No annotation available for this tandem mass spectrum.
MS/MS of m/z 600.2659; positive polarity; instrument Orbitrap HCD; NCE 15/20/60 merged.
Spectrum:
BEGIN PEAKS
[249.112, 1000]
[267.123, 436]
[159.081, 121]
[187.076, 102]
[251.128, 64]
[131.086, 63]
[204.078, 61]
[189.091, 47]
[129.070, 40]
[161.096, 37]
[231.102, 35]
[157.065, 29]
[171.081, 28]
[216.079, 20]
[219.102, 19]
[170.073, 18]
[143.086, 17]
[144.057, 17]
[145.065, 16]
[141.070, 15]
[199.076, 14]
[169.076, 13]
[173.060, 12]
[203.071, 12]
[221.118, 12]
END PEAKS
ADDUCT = [M+NH4]+
NEUTRAL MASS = 582.2312
PRECURSOR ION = C28H42NO13+
FRAGMENTS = 267.123 C14H19O5+, 251.128 C14H19O4+, 249.112 C14H17O4+, 231.102 C14H15O3+, 204.078 C12H12O3+, 189.091 C12H13O2+, 187.076 C12H11O2+, 159.081 C11H11O+
FORMULA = C28H38O13
RDBE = 10
CLASS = Lignan glycosides
NP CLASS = Shikimates and Phenylpropanoids > Lignans
GROUPS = phenol, alcohol, methoxy, glycoside, benzene ring
NAME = (-)-Lyoniresinol 9'-O-glucoside
SMILES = COc1cc(C2c3c(cc(OC)c(O)c3OC)CC(CO)C2COC2OC(CO)C(O)C(O)C2O)cc(OC)c1O
